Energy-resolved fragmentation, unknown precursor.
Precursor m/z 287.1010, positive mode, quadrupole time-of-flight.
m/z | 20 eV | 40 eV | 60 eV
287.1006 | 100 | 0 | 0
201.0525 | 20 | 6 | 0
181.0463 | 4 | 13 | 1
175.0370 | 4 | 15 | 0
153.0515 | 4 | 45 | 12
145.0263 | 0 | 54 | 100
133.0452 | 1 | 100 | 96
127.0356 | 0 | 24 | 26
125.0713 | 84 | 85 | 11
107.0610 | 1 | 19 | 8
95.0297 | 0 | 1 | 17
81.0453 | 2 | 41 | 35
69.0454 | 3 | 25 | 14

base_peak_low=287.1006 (C13H14F3N2O2+); base_peak_high=145.0263 (C7H4F3+)
By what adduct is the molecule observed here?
[M+H]+
Exercise: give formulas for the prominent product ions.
201.0525 C10H8F3O+, 181.0463 C10H7F2O+, 175.0370 C8H6F3O+, 153.0515 C9H7F2+, 145.0263 C7H4F3+, 127.0356 C7H5F2+, 125.0713 C6H9N2O+, 81.0453 C4H5N2+
Molecular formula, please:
C13H13F3N2O2
SMILES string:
OC(COc1cccc(C(F)(F)F)c1)Cn1cccn1
